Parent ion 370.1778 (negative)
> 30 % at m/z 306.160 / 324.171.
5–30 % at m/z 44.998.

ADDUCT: [M+HCOO]-
NEUTRAL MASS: 325.1790
FORMULA: C19H23N3O2
FRAGMENTS: 324.171 C19H22N3O2-, 306.160 C19H20N3O-
NEUTRAL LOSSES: CH2O2 (formic acid from the adduct) to 324.171
CLASS: Anilides
GROUPS: amide, aniline nitrogen, benzene ring
SMILES: Nc1ccccc1NC(=O)CCCCCC(=O)Nc1ccccc1
INSTRUMENT: Orbitrap ID-X
COLLISION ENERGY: NCE 20
